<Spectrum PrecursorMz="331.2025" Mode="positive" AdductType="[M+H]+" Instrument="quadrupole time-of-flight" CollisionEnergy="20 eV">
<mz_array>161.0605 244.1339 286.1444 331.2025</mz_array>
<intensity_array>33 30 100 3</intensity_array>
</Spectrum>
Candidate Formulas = C19H26N2O3 (+2.7 ppm), C17H28F2N2S (+3.3 ppm), C16H30ClF3O (+4.5 ppm), C15H30F3O2P (+5.1 ppm); 25 CHNOPSFCl formulas within 10 ppm
Formula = C19H26N2O3
Groups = amide; benzene ring; piperidine
Smiles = CCNC(=O)CC1CCCCN1C(=O)c1cccc2c1CCOC2
Name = 2-[1-(3,4-dihydro-1H-2-benzopyran-5-carbonyl)piperidin-2-yl]-N-ethylacetamide
